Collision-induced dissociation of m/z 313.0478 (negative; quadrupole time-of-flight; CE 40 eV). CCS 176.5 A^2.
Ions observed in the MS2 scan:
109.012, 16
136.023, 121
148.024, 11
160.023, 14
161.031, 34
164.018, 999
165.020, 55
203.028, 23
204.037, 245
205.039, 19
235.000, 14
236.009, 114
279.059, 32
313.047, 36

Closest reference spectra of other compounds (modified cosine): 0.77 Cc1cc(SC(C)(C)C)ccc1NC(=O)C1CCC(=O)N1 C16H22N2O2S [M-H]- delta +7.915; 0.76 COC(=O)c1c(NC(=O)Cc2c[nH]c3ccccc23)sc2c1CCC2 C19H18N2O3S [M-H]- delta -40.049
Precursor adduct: [M-H]-
Q: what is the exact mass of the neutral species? 314.0548
Formulas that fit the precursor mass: C16H14N2OS2 (+1.0 ppm), C9H15ClF4O5 (+2.1 ppm), C11H9F3N6S (-3.4 ppm), C18H15ClOS (+5.9 ppm); 84 CHNOPSFCl formulas within 10 ppm
Give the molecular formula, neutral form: C16H14N2OS2
Proposed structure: c12c3c(sc1nc(CSc1ccccc1)[nH]c2=O)CCC3
